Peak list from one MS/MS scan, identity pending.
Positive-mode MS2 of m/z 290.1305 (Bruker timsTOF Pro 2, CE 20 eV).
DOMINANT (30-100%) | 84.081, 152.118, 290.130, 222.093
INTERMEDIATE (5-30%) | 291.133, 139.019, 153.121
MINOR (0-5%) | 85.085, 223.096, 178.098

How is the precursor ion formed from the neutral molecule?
[M+H]+
Monoisotopic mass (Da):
289.1227
Precursor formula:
C15H17FN3O2+
Peak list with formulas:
222.093 C12H13FNO2+; 152.118 C8H14N3+; 139.019 C7H4FO2+; 84.081 C5H10N+
Determine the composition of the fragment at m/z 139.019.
C7H4FO2+
Lost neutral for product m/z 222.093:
C3H4N2
Which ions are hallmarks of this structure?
84.081 = tetrahydropyridinium (piperidine type)
Best-fit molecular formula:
C15H16FN3O2
How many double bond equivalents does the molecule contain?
9
Anyone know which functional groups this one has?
amide; phenol; benzene ring; piperidine; pyrazole; aryl fluoride
Top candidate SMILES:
O=C(c1c(O)cccc1F)N1CCCC(n2cccn2)C1
Annotated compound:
3-fluoro-2-[3-(1H-pyrazol-1-yl)piperidine-1-carbonyl]phenol
